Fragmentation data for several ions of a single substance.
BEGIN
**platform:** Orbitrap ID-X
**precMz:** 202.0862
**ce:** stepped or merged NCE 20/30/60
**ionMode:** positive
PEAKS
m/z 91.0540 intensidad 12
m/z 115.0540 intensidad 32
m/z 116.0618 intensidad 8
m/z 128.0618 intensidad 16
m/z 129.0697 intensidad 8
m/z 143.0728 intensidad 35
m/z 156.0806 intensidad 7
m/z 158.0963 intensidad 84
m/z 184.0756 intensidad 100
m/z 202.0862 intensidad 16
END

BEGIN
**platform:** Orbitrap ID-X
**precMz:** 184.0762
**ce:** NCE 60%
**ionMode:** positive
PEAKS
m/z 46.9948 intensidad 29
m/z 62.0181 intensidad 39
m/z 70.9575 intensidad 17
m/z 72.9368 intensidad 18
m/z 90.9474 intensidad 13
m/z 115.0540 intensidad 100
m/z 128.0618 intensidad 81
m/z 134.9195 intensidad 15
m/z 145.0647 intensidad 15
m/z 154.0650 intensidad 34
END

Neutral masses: 201.0789 from 202.0862 as [M+H]+; 201.0795 from 184.0762 as [M+H-H2O]+.
{"formula": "C12H11NO2", "fragments": "from the [M+H-H2O]+ precursor, 154.0650 C11H8N+", "smiles": "c1cc(C(=O)O)c(-c2ccccc2)n1C"}
